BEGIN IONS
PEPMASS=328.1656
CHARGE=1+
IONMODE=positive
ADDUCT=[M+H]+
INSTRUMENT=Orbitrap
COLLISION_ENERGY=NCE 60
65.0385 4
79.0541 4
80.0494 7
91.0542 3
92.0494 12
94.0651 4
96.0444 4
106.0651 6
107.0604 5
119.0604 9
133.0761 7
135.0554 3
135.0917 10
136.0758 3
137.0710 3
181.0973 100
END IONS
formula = C18H21N3O3
smiles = COc1ccc(C)cc1NC(=O)c1cc(N2CCOCC2)ccn1
